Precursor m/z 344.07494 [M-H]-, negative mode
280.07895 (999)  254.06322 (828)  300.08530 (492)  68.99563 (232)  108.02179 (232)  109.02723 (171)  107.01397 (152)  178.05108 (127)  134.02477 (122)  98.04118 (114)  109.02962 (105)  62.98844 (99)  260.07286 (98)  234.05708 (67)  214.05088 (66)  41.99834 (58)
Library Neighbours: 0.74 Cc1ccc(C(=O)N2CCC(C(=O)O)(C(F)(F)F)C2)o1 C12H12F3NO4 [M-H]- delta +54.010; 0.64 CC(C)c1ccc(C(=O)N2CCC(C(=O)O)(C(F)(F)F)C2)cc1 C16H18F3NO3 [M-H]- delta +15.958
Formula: C15H14F3NO5
Fragments: 300.08530 C14H13F3NO3-; 280.07895 C14H12F2NO3-; 254.06322 C12H10F2NO3-; 178.05108 C9H8NO3-; 109.02723 C4H4F3-; 108.02179 C6H4O2-; 107.01397 C6H3O2-; 68.99563 CF3-
Neutral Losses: CO2 (carbon dioxide) to 300.08530
Smiles: O=C(c1ccc2c(c1)OCCO2)N1CCC(C(=O)O)(C(F)(F)F)C1
Name: 1-(2,3-dihydro-1,4-benzodioxine-6-carbonyl)-3-(trifluoromethyl)pyrrolidine-3-carboxylic acid
Instrument: Orbitrap ID-X, MSn scans merged into one pseudo-MS2
Collision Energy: NCE 15/20/40/60 merged
